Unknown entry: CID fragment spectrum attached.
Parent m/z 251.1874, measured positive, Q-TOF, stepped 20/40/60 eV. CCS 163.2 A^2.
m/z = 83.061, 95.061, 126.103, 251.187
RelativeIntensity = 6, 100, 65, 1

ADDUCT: [M+H]+
FORMULA: C13H22N4O
GROUPS: urea, imidazole
SMILES: CN(Cc1nccn1C)C(=O)NC1CCCCC1
NAME: 1-cyclohexyl-3-methyl-3-[(1-methyl-1H-imidazol-2-yl)methyl]urea
